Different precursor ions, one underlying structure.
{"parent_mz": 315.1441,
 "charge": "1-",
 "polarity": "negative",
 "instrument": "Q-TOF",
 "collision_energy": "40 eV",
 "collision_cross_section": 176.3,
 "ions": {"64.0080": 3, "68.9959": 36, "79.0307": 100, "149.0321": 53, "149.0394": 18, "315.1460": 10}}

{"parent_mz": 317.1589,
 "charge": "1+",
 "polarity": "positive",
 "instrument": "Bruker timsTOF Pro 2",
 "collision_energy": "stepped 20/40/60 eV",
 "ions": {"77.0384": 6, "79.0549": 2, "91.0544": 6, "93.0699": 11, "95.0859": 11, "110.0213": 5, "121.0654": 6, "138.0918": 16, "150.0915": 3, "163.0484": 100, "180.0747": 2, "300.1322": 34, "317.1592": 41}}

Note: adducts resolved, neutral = 316.1514 from 315.1441 as [M-H]-; 316.1516 from 317.1589 as [M+H]+.
formula	C14H19F3N4O
fragments	from the [M-H]- precursor, 149.0321 C5H4F3N2-, 79.0307 C4H3N2-, 68.9959 CF3-
smiles	Cn1nc(C(F)(F)F)cc1CNC(=O)C1CC2CC(N)C2C1
